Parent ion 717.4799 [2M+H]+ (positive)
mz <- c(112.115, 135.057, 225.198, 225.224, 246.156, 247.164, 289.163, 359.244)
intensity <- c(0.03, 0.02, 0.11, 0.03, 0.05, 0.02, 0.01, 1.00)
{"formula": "C20H30N4O2", "groups": "amide; piperidine; imidazole", "name": "N-[1-(2-cyclopropyl-1H-imidazole-4-carbonyl)-3,3-dimethylpiperidin-4-yl]-2-(1-methylcyclopropyl)acetamide", "smiles": "CC1(CC(=O)NC2CCN(C(=O)c3c[nH]c(C4CC4)n3)CC2(C)C)CC1", "instrument": "Bruker timsTOF Pro 2", "collision_energy": "20/40/60 eV combined", "ccs": "276.2"}
